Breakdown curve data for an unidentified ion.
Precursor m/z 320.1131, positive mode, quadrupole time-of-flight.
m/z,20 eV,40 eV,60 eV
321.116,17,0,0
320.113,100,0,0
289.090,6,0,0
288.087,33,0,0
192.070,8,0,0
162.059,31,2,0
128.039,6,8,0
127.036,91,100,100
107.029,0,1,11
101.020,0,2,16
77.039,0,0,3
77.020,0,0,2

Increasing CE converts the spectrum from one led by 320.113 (C14H20F2NO3S+) to one led by 127.036 (C7H5F2+).
ADDUCT	[M+H]+
FORMULA	C14H19F2NO3S
SMILES	C1(N(CCOC)Cc2cccc(F)c2F)CCS(=O)(=O)C1
